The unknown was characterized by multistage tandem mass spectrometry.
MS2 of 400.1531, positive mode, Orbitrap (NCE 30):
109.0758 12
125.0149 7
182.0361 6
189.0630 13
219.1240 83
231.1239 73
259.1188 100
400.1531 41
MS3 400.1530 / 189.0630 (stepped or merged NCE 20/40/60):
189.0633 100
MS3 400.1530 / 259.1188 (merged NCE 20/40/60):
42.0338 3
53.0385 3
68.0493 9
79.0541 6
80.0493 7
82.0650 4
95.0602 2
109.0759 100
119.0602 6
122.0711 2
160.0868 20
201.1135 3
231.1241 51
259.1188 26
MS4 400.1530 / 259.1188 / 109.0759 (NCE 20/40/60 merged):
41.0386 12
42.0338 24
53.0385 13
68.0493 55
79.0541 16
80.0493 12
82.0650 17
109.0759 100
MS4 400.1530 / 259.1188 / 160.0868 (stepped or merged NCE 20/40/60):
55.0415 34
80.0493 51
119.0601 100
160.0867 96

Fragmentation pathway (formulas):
C20H23ClN5O2+, minus C7H8ClN gives C13H15N4O2+, minus C7H6N2O2 gives C6H9N2+
C20H23ClN5O2+, minus C7H8ClN gives C13H15N4O2+, minus C4H5NO2 gives C9H10N3+
- Which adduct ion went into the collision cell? [M+H]+
- Molecular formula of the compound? C20H22ClN5O2
- SMILES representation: Cc1cc(C)n(-c2nc(C)c(C)c(=O)n2CC(=O)NCc2ccccc2Cl)n1
